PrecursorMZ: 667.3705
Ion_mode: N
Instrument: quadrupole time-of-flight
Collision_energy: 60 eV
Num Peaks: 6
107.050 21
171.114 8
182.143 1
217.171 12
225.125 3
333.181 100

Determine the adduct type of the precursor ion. [2M-H]-
Elemental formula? C18H26N2O4
Assign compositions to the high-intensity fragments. 333.181 C18H25N2O4-, 217.171 C14H21N2-, 107.050 C7H7O-
Propose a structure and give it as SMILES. CCC(C(=O)O)N1CCN(C(=O)C(C)Oc2ccccc2C)CC1
